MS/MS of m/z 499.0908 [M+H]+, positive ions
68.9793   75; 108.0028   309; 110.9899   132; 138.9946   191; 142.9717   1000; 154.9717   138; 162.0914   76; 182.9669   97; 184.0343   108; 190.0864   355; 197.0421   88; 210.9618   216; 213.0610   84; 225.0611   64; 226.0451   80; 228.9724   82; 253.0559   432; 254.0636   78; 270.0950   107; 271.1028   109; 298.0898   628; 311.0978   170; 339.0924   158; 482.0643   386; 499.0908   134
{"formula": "C25H23ClN2O3S2", "neutral_losses": "H3N (ammonia) to 482.0643", "smiles": "c1(Cl)ccccc1SC1C(=O)CC(c2ccc(N3CCOCC3)cc2)(c2ccsc2)NC1=O", "instrument": "Orbitrap ID-X, MSn scans merged into one pseudo-MS2", "collision_energy": "NCE 20/30/40/60 merged"}
